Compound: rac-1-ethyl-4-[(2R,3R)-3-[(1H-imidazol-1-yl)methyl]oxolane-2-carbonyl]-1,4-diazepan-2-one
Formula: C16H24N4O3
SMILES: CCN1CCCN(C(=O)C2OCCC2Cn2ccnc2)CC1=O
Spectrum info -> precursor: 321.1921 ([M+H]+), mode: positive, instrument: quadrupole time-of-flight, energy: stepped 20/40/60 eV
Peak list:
mass/charge | 321.193 | 253.155 | 199.108 | 179.082 | 143.118 | 142.086 | 141.102 | 111.044 | 86.096 | 84.081 | 83.049 | 72.081
Abund | 100 | 17 | 9 | 6 | 5 | 2 | 7 | 6 | 3 | 5 | 12 | 4
assignment | C16H25N4O3+ | C13H21N2O3+ | C9H15N2O3+ | C9H11N2O2+ | C7H15N2O+ | C7H12NO2+ | C7H13N2O+ | C6H7O2+ | C5H12N+ | C5H10N+ | C5H7O+ | C4H10N+
